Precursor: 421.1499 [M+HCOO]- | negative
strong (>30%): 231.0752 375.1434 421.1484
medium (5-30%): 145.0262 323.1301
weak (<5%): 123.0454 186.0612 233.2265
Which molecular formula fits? C19H19F3N4O. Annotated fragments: 375.1434 C19H18F3N4O-; 323.1301 C18H16FN4O-; 231.0752 C10H10F3N2O-. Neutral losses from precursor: CH2O2 (formic acid from the adduct) to 375.1434. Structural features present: urea, benzene ring, pyridine, imidazole, trifluoromethyl. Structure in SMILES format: CC(NC(=O)NCCc1cn2ccccc2n1)c1cccc(C(F)(F)F)c1. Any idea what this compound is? 3-(2-{imidazo[1,2-a]pyridin-2-yl}ethyl)-1-{1-[3-(trifluoromethyl)phenyl]ethyl}urea. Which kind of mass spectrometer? Bruker timsTOF Pro 2. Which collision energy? stepped 20/40/60 eV. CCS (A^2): 197.5.
